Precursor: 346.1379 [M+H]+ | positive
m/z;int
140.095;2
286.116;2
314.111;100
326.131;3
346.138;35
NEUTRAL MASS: 345.1300
FORMULA: C15H18F3N3O3
FRAGMENTS: 326.131 C15H18F2N3O3+, 314.111 C14H15F3N3O2+
NEUTRAL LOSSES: FH (hydrogen fluoride) to 326.131, CH4O (methanol) to 314.111
NAME: 1-(2-methoxyethyl)-4-[3-(trifluoromethyl)pyridine-4-carbonyl]-1,4-diazepan-2-one
SMILES: COCCN1CCCN(C(=O)c2ccncc2C(F)(F)F)CC1=O
INSTRUMENT: Bruker timsTOF Pro 2
COLLISION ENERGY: 20 eV
CCS: 170.2
